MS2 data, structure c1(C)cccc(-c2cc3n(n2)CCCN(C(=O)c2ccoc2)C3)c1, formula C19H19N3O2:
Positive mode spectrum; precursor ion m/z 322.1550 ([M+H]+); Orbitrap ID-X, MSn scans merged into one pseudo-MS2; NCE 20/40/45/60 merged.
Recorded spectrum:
322.1549 100 C19H20N3O2+
95.0126 95 C5H3O2+
171.0917 26 C11H11N2+
128.0619 22
67.0177 7 C4H3O+
143.0854 7
199.1229 5 C13H15N2+
102.0462 4
211.1230 3 C14H15N2+
91.0541 3 C7H7+
115.0541 3
78.0462 2 C6H6+
